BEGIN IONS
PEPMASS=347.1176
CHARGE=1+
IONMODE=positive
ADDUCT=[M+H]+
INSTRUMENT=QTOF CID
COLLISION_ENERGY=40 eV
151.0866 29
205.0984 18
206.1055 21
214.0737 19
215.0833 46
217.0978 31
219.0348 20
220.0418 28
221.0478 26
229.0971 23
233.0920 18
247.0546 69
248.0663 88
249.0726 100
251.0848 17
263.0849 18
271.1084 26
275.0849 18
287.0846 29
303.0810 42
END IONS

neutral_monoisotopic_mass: 346.1100. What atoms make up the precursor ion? C16H19N4O3S+. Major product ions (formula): 247.0546 C12H11N2O2S+; 221.0478 C9H9N4OS+; 219.0348 C9H7N4OS+; 217.0978 C12H13N2O2+; 214.0737 C12H10N2O2+; 206.1055 C11H14N2O2+; 205.0984 C11H13N2O2+; 151.0866 C8H11N2O+. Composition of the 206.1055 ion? C11H14N2O2+. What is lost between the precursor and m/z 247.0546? C4H8N2O. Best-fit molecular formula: C16H18N4O3S. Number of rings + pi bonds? 10. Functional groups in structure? amide, lactam, methoxy, benzene ring. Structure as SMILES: CCc1nnsc1C(=O)Nc1ccc(N2CCCC2=O)c(OC)c1.
